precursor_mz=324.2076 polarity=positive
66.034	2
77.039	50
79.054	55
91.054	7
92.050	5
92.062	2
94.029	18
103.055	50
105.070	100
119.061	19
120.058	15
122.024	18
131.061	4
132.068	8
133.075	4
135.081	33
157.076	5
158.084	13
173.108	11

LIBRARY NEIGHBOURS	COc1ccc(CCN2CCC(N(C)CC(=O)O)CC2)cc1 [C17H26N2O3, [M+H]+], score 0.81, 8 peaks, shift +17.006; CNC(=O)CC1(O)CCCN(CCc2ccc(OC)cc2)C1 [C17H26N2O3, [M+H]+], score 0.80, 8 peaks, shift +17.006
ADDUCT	[M+H]+
CANDIDATE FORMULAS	C20H25N3O (+1.7 ppm), C10H23F2N9O (+3.0 ppm), C18H30NO2P (-3.4 ppm); 16 CHNOPSFCl formulas within 10 ppm
FORMULA	C20H25N3O
PRECURSOR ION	C20H26N3O+
FRAGMENTS	105.070 C8H9+, 103.055 C8H7+, 79.054 C6H7+
SMILES	COc1ccccc1C(C)NC(c1nc2ccccc2[nH]1)C(C)C
INSTRUMENT	Bruker timsTOF Pro 2
COLLISION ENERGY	60 eV
CCS	180.7
